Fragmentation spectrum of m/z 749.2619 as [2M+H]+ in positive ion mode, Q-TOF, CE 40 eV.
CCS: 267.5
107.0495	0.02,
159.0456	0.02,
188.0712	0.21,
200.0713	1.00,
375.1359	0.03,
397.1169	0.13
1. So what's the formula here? C22H18N2O4
2. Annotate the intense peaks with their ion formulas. 375.1359 C22H19N2O4+; 200.0713 C12H10NO2+; 188.0712 C11H10NO2+
3. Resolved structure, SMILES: O=C(NCc1ccc(NC(=O)c2ccco2)cc1)C1=Cc2ccccc2OC1
